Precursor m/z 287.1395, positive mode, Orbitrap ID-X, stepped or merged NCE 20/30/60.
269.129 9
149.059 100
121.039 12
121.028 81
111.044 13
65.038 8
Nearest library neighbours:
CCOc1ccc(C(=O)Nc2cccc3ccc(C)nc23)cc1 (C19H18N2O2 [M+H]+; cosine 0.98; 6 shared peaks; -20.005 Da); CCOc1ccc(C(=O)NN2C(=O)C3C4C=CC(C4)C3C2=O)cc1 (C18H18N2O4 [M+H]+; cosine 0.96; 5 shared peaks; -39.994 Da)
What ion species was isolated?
[M+H]+
Provide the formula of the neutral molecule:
C16H18N2O3
Precursor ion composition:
C16H19N2O3+
Losses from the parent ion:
H2O (water) to 269.129
Deduced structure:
CCOc1ccc(C(=O)Nc2c(C)ccn(C)c2=O)cc1
